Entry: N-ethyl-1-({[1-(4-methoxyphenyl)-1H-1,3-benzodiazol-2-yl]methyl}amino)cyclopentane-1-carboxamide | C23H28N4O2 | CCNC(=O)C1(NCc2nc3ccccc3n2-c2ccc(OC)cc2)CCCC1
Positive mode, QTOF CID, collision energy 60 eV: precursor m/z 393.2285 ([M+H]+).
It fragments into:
m/z = 84.081,129.045,168.070,182.084,193.077,194.084,205.076,206.084,210.079,221.071,222.079,225.103,236.096,237.103
I(rel) = 9,3,2,11,13,19,7,100,9,6,29,10,3,21
